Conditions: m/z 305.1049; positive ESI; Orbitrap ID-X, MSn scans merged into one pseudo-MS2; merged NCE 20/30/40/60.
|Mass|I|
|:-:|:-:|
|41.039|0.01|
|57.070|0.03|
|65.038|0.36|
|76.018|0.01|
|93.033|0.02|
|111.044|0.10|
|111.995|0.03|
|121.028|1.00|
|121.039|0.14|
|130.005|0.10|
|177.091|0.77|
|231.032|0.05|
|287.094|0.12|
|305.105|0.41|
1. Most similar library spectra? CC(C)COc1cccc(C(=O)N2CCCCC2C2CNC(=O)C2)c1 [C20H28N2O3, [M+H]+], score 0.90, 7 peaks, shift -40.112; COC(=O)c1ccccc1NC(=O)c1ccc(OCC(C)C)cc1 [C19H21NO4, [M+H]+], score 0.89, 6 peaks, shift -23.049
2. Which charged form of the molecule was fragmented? [M+H]+
3. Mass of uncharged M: 304.0979
4. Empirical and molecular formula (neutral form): C16H17ClN2O2
5. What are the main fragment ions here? 177.091 C11H13O2+; 121.028 C7H5O2+; 65.038 C5H5+
6. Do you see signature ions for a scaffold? 57.070 = butyl cation
7. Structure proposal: CCCCOc1ccc(C(=O)Nc2ccc(Cl)cn2)cc1
